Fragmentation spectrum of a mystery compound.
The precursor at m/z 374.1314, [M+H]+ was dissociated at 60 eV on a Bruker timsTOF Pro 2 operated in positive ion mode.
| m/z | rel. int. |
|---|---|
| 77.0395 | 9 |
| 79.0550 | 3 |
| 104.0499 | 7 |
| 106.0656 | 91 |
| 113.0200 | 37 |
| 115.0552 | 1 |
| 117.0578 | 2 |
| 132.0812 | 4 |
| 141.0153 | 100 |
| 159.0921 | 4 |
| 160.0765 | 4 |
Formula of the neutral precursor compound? C19H17F2N3O3
Annotated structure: C1CN(c2ccccc2)C(=O)C1NC(=O)CNC(=O)c1ccc(F)c(F)c1
